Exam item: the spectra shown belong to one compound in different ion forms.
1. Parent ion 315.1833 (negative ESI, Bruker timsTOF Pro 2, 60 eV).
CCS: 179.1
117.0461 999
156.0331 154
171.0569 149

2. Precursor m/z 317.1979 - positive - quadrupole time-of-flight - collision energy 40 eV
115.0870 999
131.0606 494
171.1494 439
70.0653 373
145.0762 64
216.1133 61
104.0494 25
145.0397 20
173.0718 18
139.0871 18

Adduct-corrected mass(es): 316.1906 from 315.1833 as [M-H]-; 316.1906 from 317.1979 as [M+H]+.
Q: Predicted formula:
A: C17H24N4O2
Q: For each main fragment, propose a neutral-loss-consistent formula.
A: from the [M-H]- precursor, 171.0569 C10H7N2O-, 156.0331 C9H4N2O-, 117.0461 C7H5N2-
Q: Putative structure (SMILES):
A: CC(C(=O)Nc1ccccc1C#N)N(C)CC(=O)NC(C)(C)C
